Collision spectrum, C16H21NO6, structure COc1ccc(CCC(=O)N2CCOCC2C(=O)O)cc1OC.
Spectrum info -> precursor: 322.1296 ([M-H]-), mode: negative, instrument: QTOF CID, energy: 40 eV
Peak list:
130.052 | 30
133.066 | 3
149.060 | 7
150.069 | 25
161.024 | 20
176.047 | 3
191.070 | 3
209.082 | 100
Ion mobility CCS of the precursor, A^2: 176.3
